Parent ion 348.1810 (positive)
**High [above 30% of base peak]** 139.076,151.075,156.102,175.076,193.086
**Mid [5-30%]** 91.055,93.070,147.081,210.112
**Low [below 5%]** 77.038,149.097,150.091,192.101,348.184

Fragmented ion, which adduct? [M+H]+. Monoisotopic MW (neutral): 347.1733. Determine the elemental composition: C19H25NO5. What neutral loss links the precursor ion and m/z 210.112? C8H10O2. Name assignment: 3-(3-methoxyphenyl)-3-({6-oxaspiro[2.5]octan-1-yl}formamido)butanoic acid. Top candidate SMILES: COc1cccc(C(C)(CC(=O)O)NC(=O)C2CC23CCOCC3)c1. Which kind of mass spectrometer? Bruker timsTOF Pro 2. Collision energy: 20 eV. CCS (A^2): 180.0.
